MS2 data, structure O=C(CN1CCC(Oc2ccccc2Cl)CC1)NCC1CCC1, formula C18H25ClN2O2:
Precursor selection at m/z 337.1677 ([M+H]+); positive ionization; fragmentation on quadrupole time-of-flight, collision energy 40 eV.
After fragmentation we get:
#mass/charge,intensity,assignment
96.081,0.23,C6H10N+
97.089,0.09,C6H11N+
98.097,0.05,C6H12N+
141.011,0.03,C7H6ClO+
146.073,0.03,
181.043,0.05,C10H10ClO+
224.084,1.00,C12H15ClNO+
Ion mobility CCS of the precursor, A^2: 188.1
